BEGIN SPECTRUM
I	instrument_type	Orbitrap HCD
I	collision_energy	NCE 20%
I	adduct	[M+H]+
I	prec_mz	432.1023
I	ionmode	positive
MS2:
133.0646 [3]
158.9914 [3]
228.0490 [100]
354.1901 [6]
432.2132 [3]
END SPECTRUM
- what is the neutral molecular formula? C20H18FN3O5S
- Give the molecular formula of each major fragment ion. 228.0490 C10H11FNO2S+
- What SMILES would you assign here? CN1C(=O)c2cccc(NC(=O)C3CCCN3S(=O)(=O)c3ccc(F)cc3)c2C1=O
